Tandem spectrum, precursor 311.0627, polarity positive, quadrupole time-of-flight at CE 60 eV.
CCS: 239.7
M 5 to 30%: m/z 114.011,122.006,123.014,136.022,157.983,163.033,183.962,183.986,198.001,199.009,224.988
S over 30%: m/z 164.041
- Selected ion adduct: [M+H]+
- Candidate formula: C14H15ClN2O2S
- Annotated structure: c1c(Cl)c(NC(=O)C2(C)CCCO2)cc2sc(C)nc12
